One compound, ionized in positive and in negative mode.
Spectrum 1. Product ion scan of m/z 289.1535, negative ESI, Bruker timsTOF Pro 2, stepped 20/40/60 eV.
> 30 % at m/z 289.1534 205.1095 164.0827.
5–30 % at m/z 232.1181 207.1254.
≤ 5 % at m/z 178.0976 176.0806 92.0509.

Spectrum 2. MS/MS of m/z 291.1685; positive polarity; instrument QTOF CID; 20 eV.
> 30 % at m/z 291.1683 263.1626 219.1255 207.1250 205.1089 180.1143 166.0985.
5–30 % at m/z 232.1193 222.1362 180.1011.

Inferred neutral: 290.1608 from 289.1535 as [M-H]-; 290.1612 from 291.1685 as [M+H]+
Formula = C12H18N8O
Fragments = from the [M+H]+ precursor, 207.1250 C10H15N4O+; 205.1089 C10H13N4O+; 180.1143 C9H14N3O+; 166.0985 C8H12N3O+
Name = 2-(dimethylamino)-6-[1-(1-methyl-1H-1,2,3,4-tetrazol-5-yl)pyrrolidin-3-yl]pyrimidin-4-ol
Smiles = CN(C)c1nc(O)cc(C2CCN(c3nnnn3C)C2)n1
